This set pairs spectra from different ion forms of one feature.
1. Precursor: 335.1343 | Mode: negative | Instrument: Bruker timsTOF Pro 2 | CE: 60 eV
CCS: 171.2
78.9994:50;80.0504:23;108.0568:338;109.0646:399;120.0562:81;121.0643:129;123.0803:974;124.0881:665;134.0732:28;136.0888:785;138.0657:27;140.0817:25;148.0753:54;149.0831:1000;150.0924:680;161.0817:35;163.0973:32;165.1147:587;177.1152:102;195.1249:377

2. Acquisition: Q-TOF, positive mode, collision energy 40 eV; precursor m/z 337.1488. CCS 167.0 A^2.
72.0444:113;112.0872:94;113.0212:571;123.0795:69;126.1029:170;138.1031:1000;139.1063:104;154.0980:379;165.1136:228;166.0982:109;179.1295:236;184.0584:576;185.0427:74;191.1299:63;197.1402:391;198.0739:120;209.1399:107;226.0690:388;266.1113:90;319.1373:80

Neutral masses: 336.1416 from 335.1343 as [M-H]-, 336.1415 from 337.1488 as [M+H]+.
Formula: C13H19F3N4O3. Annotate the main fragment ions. from the [M-H]- precursor, 195.1249 C9H15N4O-; 165.1147 C8H13N4-; 149.0831 C7H9N4-; 124.0881 C6H10N3-; 108.0568 C5H6N3-. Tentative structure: CC(C)c1n[nH]c(C2CN(C(=O)COCC(F)(F)F)CCO2)n1.
